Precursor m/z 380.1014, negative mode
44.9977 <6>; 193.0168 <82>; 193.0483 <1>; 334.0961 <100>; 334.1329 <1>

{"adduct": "[M+HCOO]-", "neutral_mass": "335.1037", "formula": "C16H18ClN3O3", "fragments": "334.0961 C16H17ClN3O3-; 193.0168 C9H6ClN2O-", "smiles": "O=C(Nc1cc(-c2cccc(Cl)c2)on1)NC1CCC(O)CC1", "instrument": "Orbitrap ID-X", "collision_energy": "NCE 15%"}
